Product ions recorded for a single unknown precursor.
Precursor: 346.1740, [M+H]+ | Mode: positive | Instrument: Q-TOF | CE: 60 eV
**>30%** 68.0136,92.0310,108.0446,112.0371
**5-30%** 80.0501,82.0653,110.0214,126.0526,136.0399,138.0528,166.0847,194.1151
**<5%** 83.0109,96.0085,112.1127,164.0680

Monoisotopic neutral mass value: 345.1664. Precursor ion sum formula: C16H23F3N3O2+. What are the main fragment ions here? 194.1151 C9H15F3N+, 138.0528 C5H7F3N+, 126.0526 C4H7F3N+, 112.0371 C3H5F3N+, 110.0214 C3H3F3N+, 108.0446 C6H6NO+, 92.0310 C3H4F2N+, 68.0136 C3H2NO+. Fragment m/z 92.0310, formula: C3H4F2N+. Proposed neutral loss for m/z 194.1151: C7H8N2O2. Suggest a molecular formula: C16H22F3N3O2. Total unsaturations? 6. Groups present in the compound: amide, tertiary amine, piperidine, trifluoromethyl. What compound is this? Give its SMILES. O=C(NCCC1CCN(CC(F)(F)F)CC1)c1conc1C1CC1.
